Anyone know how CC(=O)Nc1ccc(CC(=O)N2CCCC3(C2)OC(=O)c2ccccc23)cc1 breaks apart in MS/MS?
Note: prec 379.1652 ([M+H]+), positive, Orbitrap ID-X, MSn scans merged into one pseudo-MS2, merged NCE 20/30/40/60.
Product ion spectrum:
77.0385,8 <C6H5+>
89.0385,10 <C7H5+>
103.0541,29 <C8H7+>
106.0650,72 <C7H8N+>
130.0650,8 <C9H8N+>
131.0490,24 <C9H7O+>
148.0756,21 <C9H10NO+>
158.0599,68 <C10H8NO+>
167.0729,18 <C12H9N+>
168.0808,25 <C12H10N+>
176.0707,9 <C10H10NO2+>
186.0913,100 <C12H12NO+>
204.1020,77 <C12H14NO2+>
337.1545,78 <C20H21N2O3+>
361.1543,26 <C22H21N2O3+>
379.1649,12 <C22H23N2O4+>
